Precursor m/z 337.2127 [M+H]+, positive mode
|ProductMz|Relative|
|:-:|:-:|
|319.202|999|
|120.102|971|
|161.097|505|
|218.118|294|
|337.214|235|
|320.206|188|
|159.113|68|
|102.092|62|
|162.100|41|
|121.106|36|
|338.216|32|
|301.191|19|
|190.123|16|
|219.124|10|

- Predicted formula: C18H28N2O4
- Identify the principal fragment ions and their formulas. 319.202 C18H27N2O3+, 161.097 C11H13O+, 120.102 C5H14NO2+
- Candidate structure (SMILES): CC(CO)(CO)CNC(=O)CNC(=O)c1ccc(C(C)(C)C)cc1
- Instrument: Bruker timsTOF Pro 2
- Energy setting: 20 eV
- CCS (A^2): 193.4
